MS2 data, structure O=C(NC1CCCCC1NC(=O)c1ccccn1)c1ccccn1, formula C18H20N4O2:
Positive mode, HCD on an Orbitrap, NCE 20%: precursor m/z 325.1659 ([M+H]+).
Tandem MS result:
[81.0696, 4] C6H9+
[123.0551, 31] C6H7N2O+
[185.1070, 3] C12H13N2+
[202.1337, 14] C12H16N3+
[203.1178, 75] C12H15N2O+
[307.1553, 12] C18H19N4O+
[325.1659, 100] C18H21N4O2+
